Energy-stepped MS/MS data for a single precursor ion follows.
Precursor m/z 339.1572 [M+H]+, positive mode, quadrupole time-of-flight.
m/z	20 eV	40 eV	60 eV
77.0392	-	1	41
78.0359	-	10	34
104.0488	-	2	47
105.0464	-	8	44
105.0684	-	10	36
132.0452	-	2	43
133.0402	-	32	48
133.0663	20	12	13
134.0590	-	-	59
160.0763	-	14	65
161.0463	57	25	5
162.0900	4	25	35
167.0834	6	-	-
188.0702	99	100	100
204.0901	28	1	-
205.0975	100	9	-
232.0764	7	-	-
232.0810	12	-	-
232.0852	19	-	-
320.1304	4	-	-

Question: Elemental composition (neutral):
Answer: C17H18N6O2
Question: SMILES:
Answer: Cc1ccc(NC(=O)CN(C)C(=O)c2cnc3c(c2)nnn3C)cc1
Question: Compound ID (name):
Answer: 2-(N-methyl-1-{3-methyl-3H-[1,2,3]triazolo[4,5-b]pyridin-6-yl}formamido)-N-(4-methylphenyl)acetamide
